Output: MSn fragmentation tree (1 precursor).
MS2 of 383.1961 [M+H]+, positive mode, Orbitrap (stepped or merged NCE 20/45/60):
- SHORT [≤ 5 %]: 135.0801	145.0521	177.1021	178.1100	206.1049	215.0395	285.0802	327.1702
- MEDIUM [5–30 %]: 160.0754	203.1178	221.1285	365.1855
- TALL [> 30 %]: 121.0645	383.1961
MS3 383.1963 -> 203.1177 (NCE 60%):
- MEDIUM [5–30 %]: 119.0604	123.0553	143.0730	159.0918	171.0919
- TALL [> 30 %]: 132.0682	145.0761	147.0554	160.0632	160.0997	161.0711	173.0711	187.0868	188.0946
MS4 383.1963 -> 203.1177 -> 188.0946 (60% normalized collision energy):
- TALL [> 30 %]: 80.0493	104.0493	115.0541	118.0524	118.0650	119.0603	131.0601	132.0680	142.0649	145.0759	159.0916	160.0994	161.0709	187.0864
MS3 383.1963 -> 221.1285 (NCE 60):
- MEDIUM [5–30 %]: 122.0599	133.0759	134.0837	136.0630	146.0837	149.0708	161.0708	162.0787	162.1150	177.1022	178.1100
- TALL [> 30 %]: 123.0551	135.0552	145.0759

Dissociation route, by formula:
C22H27N2O4+ -(C10H12O3)-> C12H15N2O+ -(CH3)-> C11H12N2O+
C22H27N2O4+ -(C10H10O2)-> C12H17N2O2+
Formula	C22H26N2O4
Smiles	COc1ccc(CCC(=O)Nc2ccc(OC)c(N3CCCCC3=O)c2)cc1
